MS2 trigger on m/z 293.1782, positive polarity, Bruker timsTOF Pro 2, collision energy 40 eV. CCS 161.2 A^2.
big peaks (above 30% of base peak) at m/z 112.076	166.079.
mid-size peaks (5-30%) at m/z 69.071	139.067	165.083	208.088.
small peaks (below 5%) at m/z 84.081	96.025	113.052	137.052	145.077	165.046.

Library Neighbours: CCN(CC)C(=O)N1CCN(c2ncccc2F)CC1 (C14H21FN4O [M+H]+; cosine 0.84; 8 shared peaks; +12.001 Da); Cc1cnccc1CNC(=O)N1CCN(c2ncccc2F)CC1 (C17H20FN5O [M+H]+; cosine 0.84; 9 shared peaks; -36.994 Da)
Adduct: [M+H]+
Neutral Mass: 292.1699
Formula: C15H21FN4O
Fragments: 208.088 C10H11FN3O+; 166.079 C8H9FN3+; 165.083 C9H10FN2+; 139.067 C7H8FN2+; 112.076 C6H10NO+
Smiles: O=C(N1CCCCC1)N1CCN(c2ncccc2F)CC1
